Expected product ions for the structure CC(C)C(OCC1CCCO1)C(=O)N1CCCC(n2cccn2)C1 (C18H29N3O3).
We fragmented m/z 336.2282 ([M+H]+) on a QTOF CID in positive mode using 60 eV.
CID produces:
67.0538 3 = C5H7+
80.0494 3 = C5H6N+
81.0441 5 = C4H5N2+
82.0653 7 = C5H8N+
83.0488 8 = C5H7O+
83.0728 3 = C5H9N+
84.0811 100 = C5H10N+
85.0651 53 = C5H9O+
107.0603 3 = C6H7N2+
108.0812 10 = C7H10N+
110.0598 3 = C6H8NO+
110.0966 14 = C7H12N+
122.0957 3 = C8H12N+
123.1045 17 = C8H13N+
138.1284 73 = C9H16N+
178.0991 5 = C9H12N3O+
Ion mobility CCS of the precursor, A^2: 176.2
